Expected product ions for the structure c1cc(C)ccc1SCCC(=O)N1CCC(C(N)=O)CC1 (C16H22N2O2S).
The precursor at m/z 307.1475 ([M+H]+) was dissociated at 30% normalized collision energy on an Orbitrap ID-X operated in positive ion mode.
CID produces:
BEGIN PEAKS
• 84.0805|4 (C5H10N+)
• 112.0753|84 (C6H10NO+)
• 123.0259|5 (C7H7S+)
• 129.1018|100 (C6H13N2O+)
• 137.0416|26 (C8H9S+)
• 151.0572|27 (C9H11S+)
• 179.0523|31 (C10H11OS+)
• 183.1126|23 (C9H15N2O2+)
• 215.0846|5 (C9H15N2O2S+)
• 307.1476|8 (C16H23N2O2S+)
END PEAKS
